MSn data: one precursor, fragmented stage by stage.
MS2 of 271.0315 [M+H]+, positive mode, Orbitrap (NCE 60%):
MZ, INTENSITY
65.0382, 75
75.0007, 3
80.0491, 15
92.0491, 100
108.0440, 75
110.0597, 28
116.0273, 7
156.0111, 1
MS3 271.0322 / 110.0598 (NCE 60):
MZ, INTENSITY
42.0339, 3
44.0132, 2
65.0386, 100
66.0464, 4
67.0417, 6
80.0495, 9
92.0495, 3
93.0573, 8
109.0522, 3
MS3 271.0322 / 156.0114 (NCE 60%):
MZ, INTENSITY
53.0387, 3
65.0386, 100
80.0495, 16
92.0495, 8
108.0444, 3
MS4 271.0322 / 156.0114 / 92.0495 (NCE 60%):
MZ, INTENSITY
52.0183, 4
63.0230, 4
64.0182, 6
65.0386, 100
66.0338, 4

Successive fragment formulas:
C9H11N4O2S2+, minus C3H5N3S gives C6H6NO2S+, minus O2S gives C6H6N+
Formula	C9H10N4O2S2
Smiles	c1cc(N)ccc1S(=O)(=O)Nc1nnc(C)s1
Name	sulfamethizole
